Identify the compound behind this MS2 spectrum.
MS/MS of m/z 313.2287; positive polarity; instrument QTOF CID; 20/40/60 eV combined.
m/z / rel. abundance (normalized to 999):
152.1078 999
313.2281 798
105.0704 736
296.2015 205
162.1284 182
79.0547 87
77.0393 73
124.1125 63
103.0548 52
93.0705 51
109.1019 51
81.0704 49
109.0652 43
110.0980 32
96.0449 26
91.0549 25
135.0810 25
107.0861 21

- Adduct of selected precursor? [M+H]+
- Formula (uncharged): C20H28N2O
- 2D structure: Cc1ccc(CN(C(=O)CC2CC3CCC(C2)N3)C2CC2)cc1
- Name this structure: 2-{8-azabicyclo[3.2.1]octan-3-yl}-N-cyclopropyl-N-[(4-methylphenyl)methyl]acetamide
